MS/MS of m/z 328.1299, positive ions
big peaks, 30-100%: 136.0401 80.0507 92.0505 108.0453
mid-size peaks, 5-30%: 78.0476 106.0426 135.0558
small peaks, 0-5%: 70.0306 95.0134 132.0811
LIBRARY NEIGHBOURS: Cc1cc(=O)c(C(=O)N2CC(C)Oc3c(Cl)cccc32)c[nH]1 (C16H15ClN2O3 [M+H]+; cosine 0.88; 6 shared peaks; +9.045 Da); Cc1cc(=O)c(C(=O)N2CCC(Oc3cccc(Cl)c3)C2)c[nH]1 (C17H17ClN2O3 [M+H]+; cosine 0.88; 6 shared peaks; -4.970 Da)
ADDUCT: [M+H]+
CANDIDATE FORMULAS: C17H17N3O4 (+2.2 ppm), C9H22ClN7O2S (-5.5 ppm), C14H27ClFNS2 (-9.6 ppm); 50 CHNOPSFCl formulas within 10 ppm
FORMULA: C17H17N3O4
FRAGMENTS: 136.0401 C7H6NO2+; 92.0505 C6H6N+; 80.0507 C5H6N+
SMILES: Cc1cc(=O)c(C(=O)N(Cc2ccc([N+](=O)[O-])cc2)C2CC2)c[nH]1
INSTRUMENT: Bruker timsTOF Pro 2
COLLISION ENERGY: 60 eV
CCS: 182.1
